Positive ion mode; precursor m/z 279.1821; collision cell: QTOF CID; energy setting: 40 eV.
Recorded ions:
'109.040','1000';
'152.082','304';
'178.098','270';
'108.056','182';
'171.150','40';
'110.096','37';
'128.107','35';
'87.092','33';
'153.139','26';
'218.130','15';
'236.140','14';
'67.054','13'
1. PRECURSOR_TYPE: [M+H]+
2. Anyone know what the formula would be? C14H22N4O2
3. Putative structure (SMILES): C1CN(C(=O)c2cc(C)n[nH]2)CCN1C1CCCC1O
4. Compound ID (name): 2-[4-(3-methyl-1H-pyrazole-5-carbonyl)piperazin-1-yl]cyclopentan-1-ol
